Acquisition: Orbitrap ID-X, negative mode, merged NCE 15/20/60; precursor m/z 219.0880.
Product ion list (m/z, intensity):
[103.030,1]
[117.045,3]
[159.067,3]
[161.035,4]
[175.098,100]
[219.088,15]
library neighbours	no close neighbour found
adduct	[M-H]-
neutral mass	220.0960
formula	C10H12N4O2
fragments	175.098 C9H11N4-; 161.035 C8H5N2O2-; 159.067 C8H7N4-
smiles	CN(C)c1ncnc2c1cc(C(=O)O)n2C
